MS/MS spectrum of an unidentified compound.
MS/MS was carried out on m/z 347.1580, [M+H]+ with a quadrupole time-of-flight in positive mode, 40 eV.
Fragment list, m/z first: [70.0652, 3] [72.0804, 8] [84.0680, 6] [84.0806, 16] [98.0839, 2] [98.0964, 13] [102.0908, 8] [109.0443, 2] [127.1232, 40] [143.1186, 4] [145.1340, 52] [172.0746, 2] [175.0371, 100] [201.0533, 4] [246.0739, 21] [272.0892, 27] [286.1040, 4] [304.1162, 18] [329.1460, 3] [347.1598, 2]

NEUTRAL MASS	346.1504
FRAGMENTS	304.1162 C14H17F3NO3+; 272.0892 C13H13F3NO2+; 246.0739 C11H11F3NO2+; 175.0371 C8H6F3O+; 145.1340 C7H17N2O+; 127.1232 C7H15N2+; 98.0964 C6H12N+; 84.0806 C5H10N+
FORMULA	C16H21F3N2O3
RDBE	6
SMILES	CC(O)CN1CCN(C(=O)Cc2ccc(OC(F)(F)F)cc2)CC1
